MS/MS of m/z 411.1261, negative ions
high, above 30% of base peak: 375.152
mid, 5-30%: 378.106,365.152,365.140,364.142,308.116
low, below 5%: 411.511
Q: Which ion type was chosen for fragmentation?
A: [M+Cl]-
Q: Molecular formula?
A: C18H24N4O3S
Q: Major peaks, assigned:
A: 375.152 C18H23N4O3S-
Q: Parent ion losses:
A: ClH (hydrogen chloride) to 375.152
Q: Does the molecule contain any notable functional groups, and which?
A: alcohol; tertiary amine; sulfonamide; benzene ring; pyridine; piperidine
Q: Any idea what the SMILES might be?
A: NS(=O)(=O)c1ccc(NCc2ccccc2CN2CCC(O)CC2)nc1
Q: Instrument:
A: Bruker timsTOF Pro 2
Q: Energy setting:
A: 20 eV
Q: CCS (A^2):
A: 196.9
